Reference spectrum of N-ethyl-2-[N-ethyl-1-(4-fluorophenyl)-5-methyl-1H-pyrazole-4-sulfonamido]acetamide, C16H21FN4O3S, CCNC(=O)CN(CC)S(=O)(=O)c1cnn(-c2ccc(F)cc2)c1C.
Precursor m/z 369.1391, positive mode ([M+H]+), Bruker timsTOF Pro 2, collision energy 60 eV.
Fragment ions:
95.0300 100 C6H4F+
122.0411 74
123.0379 18
124.0564 12
175.0673 7 C10H8FN2+
75.0239 6
74.0165 5
176.0747 4
146.0485 4
135.0494 3
148.0562 3
177.0832 3 C10H10FN2+
Ion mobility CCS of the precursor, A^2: 187.0
